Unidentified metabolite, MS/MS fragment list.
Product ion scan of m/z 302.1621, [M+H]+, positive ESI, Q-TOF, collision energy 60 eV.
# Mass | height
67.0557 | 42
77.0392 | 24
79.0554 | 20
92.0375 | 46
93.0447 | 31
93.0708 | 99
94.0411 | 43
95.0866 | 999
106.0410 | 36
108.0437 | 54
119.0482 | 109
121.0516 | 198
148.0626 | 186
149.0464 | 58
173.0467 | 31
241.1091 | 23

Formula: C15H19N5O2
Smiles: COCc1ncc(-c2noc(C3CC4CCC3C4)n2)c(N)n1
